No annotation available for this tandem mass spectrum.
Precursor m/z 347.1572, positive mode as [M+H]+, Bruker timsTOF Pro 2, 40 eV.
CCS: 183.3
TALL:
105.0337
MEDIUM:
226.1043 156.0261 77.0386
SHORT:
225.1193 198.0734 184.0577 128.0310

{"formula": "C19H20F2N2O2", "name": "N-(3,4-difluorophenyl)-N-ethyl-4-(phenylformamido)butanamide", "smiles": "CCN(C(=O)CCCNC(=O)c1ccccc1)c1ccc(F)c(F)c1"}
